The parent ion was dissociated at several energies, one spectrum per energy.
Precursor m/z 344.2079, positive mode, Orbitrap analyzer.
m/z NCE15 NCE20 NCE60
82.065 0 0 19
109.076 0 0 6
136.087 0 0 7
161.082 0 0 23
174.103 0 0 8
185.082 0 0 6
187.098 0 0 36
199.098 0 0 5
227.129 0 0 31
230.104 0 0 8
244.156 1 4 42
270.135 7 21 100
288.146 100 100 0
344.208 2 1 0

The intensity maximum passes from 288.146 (C14H18N5O2+) at low energy to 270.135 (C14H16N5O+) at high energy.
Question: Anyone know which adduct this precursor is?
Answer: [M+H]+
Question: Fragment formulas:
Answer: 288.146 C14H18N5O2+, 270.135 C14H16N5O+, 244.156 C13H18N5+, 227.129 C13H15N4+, 187.098 C10H11N4+, 161.082 C8H9N4+, 82.065 C5H8N+
Question: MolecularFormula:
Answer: C18H25N5O2
Question: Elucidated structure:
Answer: C1CN(C(=O)OC(C)(C)C)CCC1c1nnc2ccc(C3CC3)nn12
Question: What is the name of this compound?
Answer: tert-butyl 4-{6-cyclopropyl-[1,2,4]triazolo[4,3-b]pyridazin-3-yl}piperidine-1-carboxylate
